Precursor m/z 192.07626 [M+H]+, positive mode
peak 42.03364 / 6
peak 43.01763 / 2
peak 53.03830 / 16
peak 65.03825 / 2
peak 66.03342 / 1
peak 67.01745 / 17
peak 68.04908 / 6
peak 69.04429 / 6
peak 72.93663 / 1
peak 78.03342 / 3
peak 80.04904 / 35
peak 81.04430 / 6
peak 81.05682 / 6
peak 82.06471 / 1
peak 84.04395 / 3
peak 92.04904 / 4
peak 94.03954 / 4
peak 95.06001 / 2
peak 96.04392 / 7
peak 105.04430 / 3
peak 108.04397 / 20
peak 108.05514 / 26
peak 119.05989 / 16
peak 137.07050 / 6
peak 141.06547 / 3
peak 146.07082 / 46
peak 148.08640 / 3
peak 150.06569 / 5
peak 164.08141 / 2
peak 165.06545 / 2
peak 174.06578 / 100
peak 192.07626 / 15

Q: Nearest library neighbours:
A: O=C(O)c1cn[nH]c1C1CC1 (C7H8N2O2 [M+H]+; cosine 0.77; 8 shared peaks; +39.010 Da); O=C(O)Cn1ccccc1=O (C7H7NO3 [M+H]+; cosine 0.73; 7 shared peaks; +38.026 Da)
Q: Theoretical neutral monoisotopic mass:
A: 191.0695
Q: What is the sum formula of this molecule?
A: C9H9N3O2
Q: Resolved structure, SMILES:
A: Cc1nc2ccnn2c(C)c1C(=O)O
Q: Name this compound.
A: 5,7-dimethylpyrazolo[1,5-a]pyrimidine-6-carboxylic acid
Q: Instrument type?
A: Orbitrap ID-X
Q: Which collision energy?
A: 45% (normalized)
